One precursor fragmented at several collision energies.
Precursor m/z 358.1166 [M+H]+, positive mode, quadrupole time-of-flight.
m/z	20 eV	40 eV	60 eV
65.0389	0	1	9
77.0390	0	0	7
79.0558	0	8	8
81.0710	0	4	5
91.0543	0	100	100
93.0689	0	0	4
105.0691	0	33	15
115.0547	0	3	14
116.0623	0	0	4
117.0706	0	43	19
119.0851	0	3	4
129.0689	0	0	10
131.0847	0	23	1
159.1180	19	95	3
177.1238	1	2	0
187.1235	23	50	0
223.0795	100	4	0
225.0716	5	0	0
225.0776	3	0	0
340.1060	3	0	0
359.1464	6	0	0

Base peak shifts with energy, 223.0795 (C12H15O2S+) first, then 91.0543 (C7H7+) at the top of the ramp.
Fragments: 223.0795 C12H15O2S+; 159.1180 C12H15+; 131.0847 C10H11+; 129.0689 C10H9+; 117.0706 C9H9+; 115.0547 C9H7+; 105.0691 C8H9+; 91.0543 C7H7+
Formula: C16H23NO4S2
Smiles: O=S1(=O)CCC(NS(=O)(=O)c2ccc(C3CCCCC3)cc2)C1
